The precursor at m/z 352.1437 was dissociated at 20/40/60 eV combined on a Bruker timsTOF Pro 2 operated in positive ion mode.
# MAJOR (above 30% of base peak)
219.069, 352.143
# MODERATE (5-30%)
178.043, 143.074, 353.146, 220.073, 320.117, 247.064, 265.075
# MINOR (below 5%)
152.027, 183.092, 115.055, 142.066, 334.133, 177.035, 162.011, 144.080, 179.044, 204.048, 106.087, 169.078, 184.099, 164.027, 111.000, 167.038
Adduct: [M+H]+
Formula: C17H22ClN3O3
Groups: amide, alcohol, methoxy, benzene ring, pyrazole, aryl chloride
Name: 2-[1-(4-chlorophenyl)-3,5-dimethyl-1H-pyrazol-4-yl]-N-(1-hydroxy-3-methoxypropan-2-yl)acetamide
Smiles: COCC(CO)NC(=O)Cc1c(C)nn(-c2ccc(Cl)cc2)c1C
